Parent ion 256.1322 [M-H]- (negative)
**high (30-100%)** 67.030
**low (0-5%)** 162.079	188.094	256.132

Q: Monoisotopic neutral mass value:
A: 257.1389
Q: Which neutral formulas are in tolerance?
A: C9H16FN7O (-2.2 ppm), C12H15N7 (+2.3 ppm), C11H19F4NO (-3.1 ppm); 6 CHNOPSFCl formulas within 5 ppm
Q: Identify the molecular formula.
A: C12H15N7
Q: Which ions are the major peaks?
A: 188.094 C9H10N5-, 162.079 C7H8N5-, 67.030 C3H3N2-
Q: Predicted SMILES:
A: Cc1nc(NCCn2cccn2)c2cnn(C)c2n1
Q: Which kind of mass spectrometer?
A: Orbitrap ID-X
Q: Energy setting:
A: NCE 30%
